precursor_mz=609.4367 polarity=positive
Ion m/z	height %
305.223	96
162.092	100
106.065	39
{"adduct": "[2M+H]+", "neutral_mass": "304.2151", "formula": "C18H28N2O2", "fragments": "305.223 C18H29N2O2+, 162.092 C10H12NO+, 106.065 C7H8N+", "rdbe": "6", "smiles": "CCNC(=O)c1ccc(CNC2CC(C)(C)OC2(C)C)cc1", "instrument": "Bruker timsTOF Pro 2", "collision_energy": "20/40/60 eV combined", "ccs": "250.2"}
